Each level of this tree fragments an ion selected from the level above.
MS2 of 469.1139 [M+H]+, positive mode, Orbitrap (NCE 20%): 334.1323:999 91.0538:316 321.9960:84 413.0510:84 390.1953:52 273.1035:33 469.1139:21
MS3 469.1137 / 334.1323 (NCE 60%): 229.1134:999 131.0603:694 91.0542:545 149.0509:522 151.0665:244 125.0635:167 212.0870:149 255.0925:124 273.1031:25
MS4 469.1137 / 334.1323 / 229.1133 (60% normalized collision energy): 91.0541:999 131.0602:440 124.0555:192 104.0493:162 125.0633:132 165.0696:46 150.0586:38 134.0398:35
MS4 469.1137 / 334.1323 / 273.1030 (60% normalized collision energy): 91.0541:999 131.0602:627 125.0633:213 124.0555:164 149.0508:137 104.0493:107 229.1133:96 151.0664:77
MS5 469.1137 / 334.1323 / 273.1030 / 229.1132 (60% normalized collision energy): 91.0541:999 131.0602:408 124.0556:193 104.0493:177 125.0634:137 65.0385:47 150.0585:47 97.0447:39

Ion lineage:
C21H27BrFN2O4+, minus C4H8Br gives C17H19FN2O4+, minus C2H5O2 gives C15H14FN2O2+, minus CO2 gives C14H14FN2+
formula	C21H26BrFN2O4
smiles	CC(C)(C)OC(=O)Nc1cc(Br)c(NCC(O)COCc2ccccc2)cc1F
